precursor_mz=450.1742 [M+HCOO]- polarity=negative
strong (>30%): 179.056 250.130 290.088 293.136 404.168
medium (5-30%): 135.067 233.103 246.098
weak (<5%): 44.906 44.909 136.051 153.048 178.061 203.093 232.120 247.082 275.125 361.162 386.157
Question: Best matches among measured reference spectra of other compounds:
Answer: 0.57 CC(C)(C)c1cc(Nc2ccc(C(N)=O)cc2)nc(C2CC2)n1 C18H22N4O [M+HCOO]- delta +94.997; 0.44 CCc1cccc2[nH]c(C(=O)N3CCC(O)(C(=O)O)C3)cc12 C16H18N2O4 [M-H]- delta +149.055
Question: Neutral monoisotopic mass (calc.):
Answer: 405.1761
Question: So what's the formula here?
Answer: C17H23N7O5
Question: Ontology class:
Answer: Organic acids and derivatives > Carboxylic acids and derivatives > Amino acids, peptides, and analogues
Question: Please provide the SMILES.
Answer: CN1C(=O)CC(C(=O)NC(Cc2cnc[nH]2)C(=O)N2CCCC2C(N)=O)NC1=O
Question: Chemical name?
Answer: Taltirelin
Question: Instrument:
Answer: Orbitrap ID-X
Question: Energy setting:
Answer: NCE 20
